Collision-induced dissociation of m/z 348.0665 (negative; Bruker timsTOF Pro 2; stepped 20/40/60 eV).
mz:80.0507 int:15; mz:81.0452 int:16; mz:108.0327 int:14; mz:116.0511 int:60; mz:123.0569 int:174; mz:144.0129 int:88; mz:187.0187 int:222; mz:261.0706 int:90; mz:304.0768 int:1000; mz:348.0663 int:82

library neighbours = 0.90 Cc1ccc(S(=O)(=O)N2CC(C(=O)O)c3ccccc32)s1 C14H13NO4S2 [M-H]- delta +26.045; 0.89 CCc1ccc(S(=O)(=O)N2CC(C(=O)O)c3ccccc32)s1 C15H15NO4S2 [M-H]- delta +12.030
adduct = [M-H]-
formula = C15H15N3O5S
fragments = 304.0768 C14H14N3O3S-; 261.0706 C13H13N2O2S-; 123.0569 C6H7N2O-
neutral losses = CO2 (carbon dioxide) to 304.0768
groups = carboxylic acid; amide; aniline nitrogen; sulfonamide; benzene ring
smiles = Cn1cc(S(=O)(=O)N2CC(C(=O)O)c3ccccc32)cc1C(N)=O
